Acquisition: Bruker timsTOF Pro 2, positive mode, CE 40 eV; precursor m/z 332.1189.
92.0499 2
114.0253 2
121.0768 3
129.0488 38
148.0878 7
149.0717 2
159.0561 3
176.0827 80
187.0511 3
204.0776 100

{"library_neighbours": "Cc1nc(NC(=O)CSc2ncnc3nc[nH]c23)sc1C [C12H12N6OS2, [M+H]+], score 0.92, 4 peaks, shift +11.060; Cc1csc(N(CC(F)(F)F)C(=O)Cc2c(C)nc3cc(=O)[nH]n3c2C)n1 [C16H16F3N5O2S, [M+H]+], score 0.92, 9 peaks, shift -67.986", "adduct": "[M+H]+", "candidate_formulas": "C15H17N5O2S (+4.0 ppm), C8H17F3N7O2P (-5.2 ppm), C12H27ClNO3PS (-6.5 ppm); 59 CHNOPSFCl formulas within 10 ppm", "formula": "C15H17N5O2S", "smiles": "C(=O)(Cc1c(C)nc2cc(=O)[nH]n2c1C)Nc1nc(CC)cs1", "name": "2-{5,7-dimethyl-2-oxo-1H,2H-pyrazolo[1,5-a]pyrimidin-6-yl}-N-(4-ethyl-1,3-thiazol-2-yl)acetamide"}
